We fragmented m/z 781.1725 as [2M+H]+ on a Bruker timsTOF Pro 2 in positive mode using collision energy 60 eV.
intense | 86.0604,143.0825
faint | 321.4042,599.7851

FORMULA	C14H14ClF3N6O2
SMILES	NC(=O)C1CC(O)CN1Cc1nnnn1-c1ccc(Cl)cc1C(F)(F)F
